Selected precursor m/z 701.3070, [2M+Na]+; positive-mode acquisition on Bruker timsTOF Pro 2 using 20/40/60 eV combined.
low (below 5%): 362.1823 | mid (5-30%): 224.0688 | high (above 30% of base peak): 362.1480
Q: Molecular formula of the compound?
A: C19H21N3O3
Q: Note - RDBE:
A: 11
Q: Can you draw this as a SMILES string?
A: COc1ccnc(N(C)C(=O)C2CCCN2C(=O)c2ccccc2)c1
